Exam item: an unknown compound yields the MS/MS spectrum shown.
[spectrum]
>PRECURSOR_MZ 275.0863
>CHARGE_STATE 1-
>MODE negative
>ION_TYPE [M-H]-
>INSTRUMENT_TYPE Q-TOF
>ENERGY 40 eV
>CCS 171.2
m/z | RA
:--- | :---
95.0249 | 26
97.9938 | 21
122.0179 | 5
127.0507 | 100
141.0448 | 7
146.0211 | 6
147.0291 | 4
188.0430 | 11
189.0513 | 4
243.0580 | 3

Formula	C14H16N2O2S
Name	N-(4-benzyl-1,3-thiazol-2-yl)-3-methoxypropanamide
Smiles	COCCC(=O)Nc1nc(Cc2ccccc2)cs1
